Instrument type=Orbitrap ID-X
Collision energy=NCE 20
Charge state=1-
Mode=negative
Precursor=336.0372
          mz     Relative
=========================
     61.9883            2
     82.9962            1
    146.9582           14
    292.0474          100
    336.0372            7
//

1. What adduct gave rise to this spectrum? [M-H]-
2. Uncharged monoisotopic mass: 337.0442
3. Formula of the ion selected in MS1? C15H14NO4S2-
4. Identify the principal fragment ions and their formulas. 292.0474 C14H14NO2S2-; 146.9582 C4H3O2S2-
5. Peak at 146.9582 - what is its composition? C4H3O2S2-
6. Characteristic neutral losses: CO2 (carbon dioxide) to 292.0474
7. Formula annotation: C15H15NO4S2
8. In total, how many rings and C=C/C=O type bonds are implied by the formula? 9
9. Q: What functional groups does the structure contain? carboxylic acid; sulfonamide; benzene ring; thiophene
10. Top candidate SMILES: O=C(O)c1cc(S(=O)(=O)N(Cc2ccccc2)C2CC2)cs1
